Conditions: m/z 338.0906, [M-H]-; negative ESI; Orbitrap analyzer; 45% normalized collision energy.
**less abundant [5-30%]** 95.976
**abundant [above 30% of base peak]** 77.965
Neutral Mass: 339.0988
Candidate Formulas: C17H9N9 (-0.6 ppm), C12H20F2N3O2PS (-0.9 ppm), C10H18ClF4N3O3 (+1.8 ppm), C12H21NO8S (-2.7 ppm), C10H21ClF3N3O2S (-4.8 ppm); 37 CHNOPSFCl formulas within 5 ppm
Formula: C12H21NO8S
Precursor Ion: C12H20NO8S-
Rdbe: 3
Name: topiramate
Smiles: CC1(C)OC2COC3(COS(N)(=O)=O)OC(C)(C)OC3C2O1
